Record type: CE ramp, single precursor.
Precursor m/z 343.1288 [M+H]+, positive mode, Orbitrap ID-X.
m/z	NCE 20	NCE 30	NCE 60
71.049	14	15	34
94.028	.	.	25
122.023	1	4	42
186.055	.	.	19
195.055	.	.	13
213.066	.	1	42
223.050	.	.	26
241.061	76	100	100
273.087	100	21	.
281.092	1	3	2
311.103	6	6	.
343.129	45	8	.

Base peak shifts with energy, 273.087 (C14H13N2O4+) first, then 241.061 (C13H9N2O3+) at the top of the ramp.
FRAGMENTS: 273.087 C14H13N2O4+; 241.061 C13H9N2O3+; 223.050 C13H7N2O2+; 213.066 C12H9N2O2+; 195.055 C12H7N2O+; 122.023 C6H4NO2+; 94.028 C5H4NO+; 71.049 C4H7O+
FORMULA: C18H18N2O5
SMILES: COC(=O)c1ccccc1NC(=O)c1ccnc(OC2CCOC2)c1
